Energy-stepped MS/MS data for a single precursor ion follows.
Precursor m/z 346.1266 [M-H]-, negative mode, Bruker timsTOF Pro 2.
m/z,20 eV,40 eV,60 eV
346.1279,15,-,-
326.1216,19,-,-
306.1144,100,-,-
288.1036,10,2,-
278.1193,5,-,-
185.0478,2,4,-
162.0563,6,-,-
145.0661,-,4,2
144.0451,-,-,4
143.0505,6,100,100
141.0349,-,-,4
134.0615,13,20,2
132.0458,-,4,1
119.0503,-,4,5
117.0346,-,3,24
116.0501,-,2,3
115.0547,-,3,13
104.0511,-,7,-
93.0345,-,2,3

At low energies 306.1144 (C19H16NO3-) dominates the spectrum; 143.0505 (C10H7O-) does so at high energies.
Predicted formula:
C19H19F2NO3
Structure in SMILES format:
O=C(NCc1ccccc1CO)C1Cc2ccccc2OC1C(F)F
